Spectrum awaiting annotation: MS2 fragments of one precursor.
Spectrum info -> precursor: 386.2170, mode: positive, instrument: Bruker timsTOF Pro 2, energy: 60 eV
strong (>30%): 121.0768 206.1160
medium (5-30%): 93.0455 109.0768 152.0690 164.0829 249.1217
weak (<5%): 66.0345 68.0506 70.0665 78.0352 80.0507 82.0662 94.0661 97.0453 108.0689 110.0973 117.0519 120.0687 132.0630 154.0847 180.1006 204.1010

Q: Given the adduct [M+H]+, what is the neutral mass? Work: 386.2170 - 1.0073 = 385.2097 Da.
formula_candidates=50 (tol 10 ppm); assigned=C18H26F3N5O; error=+2.0 ppm; rdbe=7
Taking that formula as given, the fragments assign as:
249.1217 C11H16F3N2O+, loss of C7H11N3
206.1160 C10H15F3N+, loss of C8H12N4O
164.0829 C8H10N3O+, loss of C10H17F3N2
154.0847 C6H11F3N+, loss of C12H16N4O
152.0690 C6H9F3N+, loss of C12H18N4O
So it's C1C(NC(=O)NCCc2cncc(C)n2)CC1N1CCC(C(F)(F)F)CC1, which fits C18H26F3N5O.
